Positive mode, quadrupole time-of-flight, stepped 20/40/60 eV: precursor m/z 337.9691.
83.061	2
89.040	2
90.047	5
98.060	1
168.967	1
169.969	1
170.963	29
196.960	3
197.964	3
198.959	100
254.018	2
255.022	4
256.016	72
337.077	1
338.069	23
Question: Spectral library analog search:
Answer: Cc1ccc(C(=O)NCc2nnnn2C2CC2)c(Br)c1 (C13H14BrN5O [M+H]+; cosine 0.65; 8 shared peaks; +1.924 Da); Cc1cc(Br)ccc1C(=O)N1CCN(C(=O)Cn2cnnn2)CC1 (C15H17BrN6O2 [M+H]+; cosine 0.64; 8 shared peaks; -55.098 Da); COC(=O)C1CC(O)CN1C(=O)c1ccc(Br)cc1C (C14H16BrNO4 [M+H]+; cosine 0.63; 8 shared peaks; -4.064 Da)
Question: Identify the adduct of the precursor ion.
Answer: [M+H]+
Question: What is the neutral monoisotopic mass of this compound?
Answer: 336.9620
Question: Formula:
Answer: C10H12BrNO5S
Question: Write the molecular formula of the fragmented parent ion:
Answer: C10H13BrNO5S+
Question: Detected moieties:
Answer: carboxylic acid, alcohol, sulfonamide, benzene ring, aryl bromide
Question: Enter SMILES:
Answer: CC(O)(CNS(=O)(=O)c1cccc(Br)c1)C(=O)O
